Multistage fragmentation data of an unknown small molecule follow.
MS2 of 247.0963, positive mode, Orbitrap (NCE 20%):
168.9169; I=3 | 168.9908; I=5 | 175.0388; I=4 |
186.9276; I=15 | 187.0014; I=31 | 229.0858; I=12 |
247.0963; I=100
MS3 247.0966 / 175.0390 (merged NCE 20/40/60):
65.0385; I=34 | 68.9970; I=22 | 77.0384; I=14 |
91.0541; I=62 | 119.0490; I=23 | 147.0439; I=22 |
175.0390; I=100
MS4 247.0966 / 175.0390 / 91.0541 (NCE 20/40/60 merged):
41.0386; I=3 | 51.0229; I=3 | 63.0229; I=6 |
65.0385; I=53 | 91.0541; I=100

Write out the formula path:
C14H15O4+, minus C4H8O gives C10H7O3+
Adduct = [M+H]+
Formula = C14H14O4
Class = Furanocoumarins
Smiles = CC(C)(O)C1Cc2cc3ccc(=O)oc3cc2O1
Name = Marmesin
